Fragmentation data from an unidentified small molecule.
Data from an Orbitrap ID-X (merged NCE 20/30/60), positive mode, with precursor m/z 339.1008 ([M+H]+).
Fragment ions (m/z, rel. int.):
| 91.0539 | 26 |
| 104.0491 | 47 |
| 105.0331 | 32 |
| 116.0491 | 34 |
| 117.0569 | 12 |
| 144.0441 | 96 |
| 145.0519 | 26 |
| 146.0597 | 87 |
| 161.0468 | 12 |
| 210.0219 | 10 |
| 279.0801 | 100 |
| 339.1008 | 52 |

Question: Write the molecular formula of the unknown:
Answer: C15H18N2O5S
Question: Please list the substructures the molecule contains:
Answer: ester; methoxy; sulfonamide; benzene ring
Question: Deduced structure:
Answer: C(NS(=O)(=O)c1cnc(-c2ccccc2)o1)(C(=O)OC)C(C)C
